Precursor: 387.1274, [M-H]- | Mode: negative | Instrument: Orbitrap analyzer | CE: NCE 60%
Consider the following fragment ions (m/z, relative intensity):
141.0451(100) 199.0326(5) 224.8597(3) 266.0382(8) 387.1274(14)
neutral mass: 388.1358
fragments: 266.0382 C14H8N3OS-, 199.0326 C11H7N2S-, 141.0451 C9H5N2-
formula: C22H20N4OS
smiles: O=C(c1csc(-c2cc3ccccc3[nH]2)n1)N1CCN(c2ccccc2)CC1
